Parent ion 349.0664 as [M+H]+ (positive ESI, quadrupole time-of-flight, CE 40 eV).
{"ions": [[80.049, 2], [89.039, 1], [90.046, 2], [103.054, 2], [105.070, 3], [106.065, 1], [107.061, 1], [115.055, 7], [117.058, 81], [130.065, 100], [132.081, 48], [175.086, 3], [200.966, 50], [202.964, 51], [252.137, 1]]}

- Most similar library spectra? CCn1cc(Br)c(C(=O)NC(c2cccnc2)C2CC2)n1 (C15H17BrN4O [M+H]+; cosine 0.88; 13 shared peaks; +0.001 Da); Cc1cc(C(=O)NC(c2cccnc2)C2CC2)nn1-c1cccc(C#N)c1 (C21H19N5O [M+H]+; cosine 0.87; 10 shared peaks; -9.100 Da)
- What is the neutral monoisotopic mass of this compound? 348.0586
- Predicted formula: C15H17BrN4O
- Major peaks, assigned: 200.966 C6H6BrN2O+, 130.065 C9H8N+, 117.058 C8H7N+
- Substructures: amide, pyridine, pyrazole, aryl bromide
- Write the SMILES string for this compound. Cc1c(Br)c(C(=O)NC(c2cccnc2)C2CC2)nn1C
